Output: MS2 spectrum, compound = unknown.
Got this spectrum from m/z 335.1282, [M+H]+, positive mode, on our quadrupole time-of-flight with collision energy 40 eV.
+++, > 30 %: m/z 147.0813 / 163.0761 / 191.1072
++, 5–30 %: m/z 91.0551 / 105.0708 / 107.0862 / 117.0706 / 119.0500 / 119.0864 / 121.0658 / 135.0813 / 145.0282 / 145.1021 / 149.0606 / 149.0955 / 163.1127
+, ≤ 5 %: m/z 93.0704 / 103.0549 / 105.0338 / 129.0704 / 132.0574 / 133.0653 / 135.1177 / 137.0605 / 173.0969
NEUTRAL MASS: 334.1197
DIAGNOSTIC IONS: 91.0551 = benzyl/tropylium
FORMULA: C16H19ClN4O2
SMILES: CCOc1cc2c(cc1CNc1ncnc(N)c1Cl)OC(C)C2
NAME: 5-chloro-N4-[(5-ethoxy-2-methyl-2,3-dihydro-1-benzofuran-6-yl)methyl]pyrimidine-4,6-diamine
